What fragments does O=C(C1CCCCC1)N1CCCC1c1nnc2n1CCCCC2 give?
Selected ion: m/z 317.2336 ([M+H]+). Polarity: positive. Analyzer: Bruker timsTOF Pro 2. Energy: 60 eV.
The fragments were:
#ProductMz,height
70.0656,0.53
82.0404,0.05
83.0482,0.16
83.0858,0.15
96.0565,0.40
110.0722,0.03
123.0807,0.02
134.0716,0.03
138.1035,1.00
190.1347,0.04
CCS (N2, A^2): 181.3
